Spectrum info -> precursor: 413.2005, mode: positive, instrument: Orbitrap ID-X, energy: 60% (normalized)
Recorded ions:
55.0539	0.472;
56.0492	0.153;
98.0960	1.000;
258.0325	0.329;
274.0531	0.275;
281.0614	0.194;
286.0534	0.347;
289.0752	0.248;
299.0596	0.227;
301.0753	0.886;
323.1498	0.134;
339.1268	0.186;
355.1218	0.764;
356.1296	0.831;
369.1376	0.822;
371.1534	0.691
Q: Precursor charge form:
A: [M+H]+
Q: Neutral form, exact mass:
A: 412.1933
Q: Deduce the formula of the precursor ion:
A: C22H29N4O2S+
Q: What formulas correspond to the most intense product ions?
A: 369.1376 C19H21N4O2S+, 356.1296 C18H20N4O2S+, 355.1218 C18H19N4O2S+, 301.0753 C14H13N4O2S+, 98.0960 C6H12N+
Q: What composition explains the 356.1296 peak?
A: C18H20N4O2S+
Q: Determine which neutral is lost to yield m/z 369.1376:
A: C3H8
Q: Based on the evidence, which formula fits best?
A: C22H28N4O2S
Q: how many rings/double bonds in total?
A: 11
Q: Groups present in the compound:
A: methoxy; aniline nitrogen; nitrile; thioether; benzene ring; piperidine; pyrimidine
Q: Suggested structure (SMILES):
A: CCCOc1ccc(-c2nc(SC)nc(N3CCC(C)CC3)c2C#N)cc1OC
